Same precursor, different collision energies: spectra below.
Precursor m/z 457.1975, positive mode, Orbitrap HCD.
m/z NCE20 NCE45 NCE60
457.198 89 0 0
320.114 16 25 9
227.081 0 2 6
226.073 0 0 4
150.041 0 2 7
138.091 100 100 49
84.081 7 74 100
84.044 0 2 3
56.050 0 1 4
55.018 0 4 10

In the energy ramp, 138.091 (C8H12NO+) starts as the base peak and 84.081 (C5H10N+) ends as it.
1. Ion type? [M+H]+
2. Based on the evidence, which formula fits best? C25H24N6O3
3. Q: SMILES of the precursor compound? C=CC(=O)N1CCCC(n2c(=O)n(-c3ccc(Oc4ccccc4)cc3)c3c(N)ncnc32)C1
